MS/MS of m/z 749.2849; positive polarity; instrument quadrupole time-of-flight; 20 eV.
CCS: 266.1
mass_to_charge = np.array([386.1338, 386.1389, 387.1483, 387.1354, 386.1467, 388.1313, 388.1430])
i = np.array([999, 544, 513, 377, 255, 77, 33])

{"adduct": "[2M+Na]+", "neutral_mass": "363.1495", "formula": "C20H18FN5O", "fragments": "386.1389 C20H18FN5NaO+"}
